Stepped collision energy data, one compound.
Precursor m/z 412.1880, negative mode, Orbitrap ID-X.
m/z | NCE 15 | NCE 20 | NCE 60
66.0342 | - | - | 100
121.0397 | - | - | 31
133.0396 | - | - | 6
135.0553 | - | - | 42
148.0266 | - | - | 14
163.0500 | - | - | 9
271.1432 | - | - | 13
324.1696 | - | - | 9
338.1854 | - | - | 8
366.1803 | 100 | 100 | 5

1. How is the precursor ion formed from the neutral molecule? [M+HCOO]-
2. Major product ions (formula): 271.1432 C16H19N2O2-; 135.0553 C7H7N2O-; 121.0397 C6H5N2O-; 66.0342 C4H4N-
3. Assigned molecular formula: C21H25N3O3
4. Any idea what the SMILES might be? O=C(CC1(Cn2cccc2)CCCCC1)Nc1ccc2c(c1)OCC(=O)N2
